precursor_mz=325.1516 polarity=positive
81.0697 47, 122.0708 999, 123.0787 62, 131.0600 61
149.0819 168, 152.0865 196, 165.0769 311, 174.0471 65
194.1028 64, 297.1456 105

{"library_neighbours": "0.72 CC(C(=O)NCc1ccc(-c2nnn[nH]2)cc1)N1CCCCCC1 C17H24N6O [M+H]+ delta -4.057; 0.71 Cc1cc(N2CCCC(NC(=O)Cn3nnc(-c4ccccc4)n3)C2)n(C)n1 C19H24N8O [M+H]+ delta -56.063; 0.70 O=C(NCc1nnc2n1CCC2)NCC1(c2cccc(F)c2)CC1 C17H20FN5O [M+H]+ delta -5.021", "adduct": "[M+H]+", "candidate_formulas": "C15H16N8O (-1.2 ppm), C12H25N2O6P (-2.2 ppm), C19H23ClF2 (-4.0 ppm), C14H28O4S2 (+4.4 ppm); 19 CHNOPSFCl formulas within 5 ppm", "formula": "C15H16N8O", "groups": "amide; benzene ring", "smiles": "O=C(Cn1nnc(-c2ccccc2)n1)NC1CCc2ncnn2C1", "name": "2-(5-phenyl-2H-1,2,3,4-tetrazol-2-yl)-N-{5H,6H,7H,8H-[1,2,4]triazolo[1,5-a]pyridin-6-yl}acetamide", "instrument": "Orbitrap ID-X", "collision_energy": "NCE 30%"}
